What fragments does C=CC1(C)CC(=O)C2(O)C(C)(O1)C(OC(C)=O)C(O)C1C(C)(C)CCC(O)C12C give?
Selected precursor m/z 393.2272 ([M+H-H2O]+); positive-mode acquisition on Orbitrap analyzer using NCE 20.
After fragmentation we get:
57.0698 223 = C4H9+
83.0490 288 = C5H7O+
95.0489 460 = C6H7O+
113.0959 311 = C7H13O+
119.0855 245 = C9H11+
133.1013 326 = C10H13+
141.0548 238 = C7H9O3+
175.1484 513
191.1435 535 = C13H19O+
201.1278 999 = C14H17O+
203.1436 245 = C14H19O+
219.1385 346 = C14H19O2+
233.1544 191 = C15H21O2+
297.1717 584 = C16H25O5+
315.1963 237 = C20H27O3+
